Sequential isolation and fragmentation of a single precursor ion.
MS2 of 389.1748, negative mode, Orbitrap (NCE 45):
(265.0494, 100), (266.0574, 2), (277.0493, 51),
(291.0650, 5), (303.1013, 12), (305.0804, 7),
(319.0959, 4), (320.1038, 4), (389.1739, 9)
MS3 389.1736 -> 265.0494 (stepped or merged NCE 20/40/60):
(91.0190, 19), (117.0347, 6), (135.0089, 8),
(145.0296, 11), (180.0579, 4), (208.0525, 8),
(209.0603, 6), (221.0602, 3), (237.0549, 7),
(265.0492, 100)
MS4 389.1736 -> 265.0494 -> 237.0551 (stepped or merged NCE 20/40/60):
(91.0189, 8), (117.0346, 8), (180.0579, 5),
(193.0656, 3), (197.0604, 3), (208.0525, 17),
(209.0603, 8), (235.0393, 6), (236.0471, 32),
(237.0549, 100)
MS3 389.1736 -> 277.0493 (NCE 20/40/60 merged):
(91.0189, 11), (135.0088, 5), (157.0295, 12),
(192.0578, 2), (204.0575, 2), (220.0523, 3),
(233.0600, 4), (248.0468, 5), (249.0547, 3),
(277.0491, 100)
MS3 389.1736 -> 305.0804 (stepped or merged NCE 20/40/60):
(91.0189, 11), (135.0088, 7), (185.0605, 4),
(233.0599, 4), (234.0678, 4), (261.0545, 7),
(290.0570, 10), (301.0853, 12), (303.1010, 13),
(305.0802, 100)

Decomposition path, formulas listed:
C25H25O4- -(C9H16)-> C16H9O4- -(CO)-> C15H9O3-
C25H25O4- -(C6H12)-> C19H13O4-
Precursor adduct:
[M-H]-
Suggest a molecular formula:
C25H26O4
So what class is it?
Isoflav-2-enes
Structural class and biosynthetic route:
Shikimates and Phenylpropanoids; Isoflavonoids; Isoflavones
Please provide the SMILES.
CC(C)=CCCC(C)=CCc1cc(-c2coc3cc(O)ccc3c2=O)ccc1O
What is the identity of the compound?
Corylifol A
